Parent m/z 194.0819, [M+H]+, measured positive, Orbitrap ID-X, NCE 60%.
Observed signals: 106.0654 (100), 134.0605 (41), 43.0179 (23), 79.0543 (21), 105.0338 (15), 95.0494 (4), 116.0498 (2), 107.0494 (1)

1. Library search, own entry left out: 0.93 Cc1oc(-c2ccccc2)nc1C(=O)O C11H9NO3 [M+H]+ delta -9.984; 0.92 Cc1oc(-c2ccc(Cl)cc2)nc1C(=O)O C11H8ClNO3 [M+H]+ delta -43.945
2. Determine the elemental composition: C10H11NO3
3. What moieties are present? carboxylic acid, amide, benzene ring
4. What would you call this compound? 2-(2-acetamidophenyl)acetic acid
5. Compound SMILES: C(C)(=O)Nc1ccccc1CC(=O)O
